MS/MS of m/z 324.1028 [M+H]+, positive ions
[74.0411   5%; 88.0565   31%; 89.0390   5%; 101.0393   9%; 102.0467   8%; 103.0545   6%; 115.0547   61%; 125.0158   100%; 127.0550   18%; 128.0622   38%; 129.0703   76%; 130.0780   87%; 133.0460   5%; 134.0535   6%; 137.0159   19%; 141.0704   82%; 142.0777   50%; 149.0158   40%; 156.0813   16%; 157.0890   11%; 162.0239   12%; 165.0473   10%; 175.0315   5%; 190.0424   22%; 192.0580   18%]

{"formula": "C14H15ClFN5O", "precursor_ion": "C14H16ClFN5O+", "rdbe": "9", "smiles": "O=C(Cn1cnnn1)N1CCC(F)(c2ccccc2Cl)CC1", "name": "1-[4-(2-chlorophenyl)-4-fluoropiperidin-1-yl]-2-(1H-1,2,3,4-tetrazol-1-yl)ethan-1-one", "instrument": "Bruker timsTOF Pro 2", "collision_energy": "60 eV", "ccs": "177.5"}
